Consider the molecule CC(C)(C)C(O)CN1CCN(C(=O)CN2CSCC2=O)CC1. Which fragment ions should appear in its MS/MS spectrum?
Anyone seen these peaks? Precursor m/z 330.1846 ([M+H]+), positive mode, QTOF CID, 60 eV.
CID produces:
83.0604:3 (C4H7N2+)
84.0683:5 (C4H8N2+)
86.0062:4 (C3H4NS+)
88.0219:100 (C3H6NS+)
97.0761:5 (C5H9N2+)
98.0600:3 (C5H8NO+)
98.0837:4 (C5H10N2+)
99.0919:13 (C5H11N2+)
111.0917:6 (C6H11N2+)
113.0711:3 (C5H9N2O+)
113.1075:6 (C6H13N2+)
116.0168:26 (C4H6NOS+)
139.0870:3 (C7H11N2O+)
141.9961:10 (C5H4NO2S+)
CCS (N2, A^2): 177.8
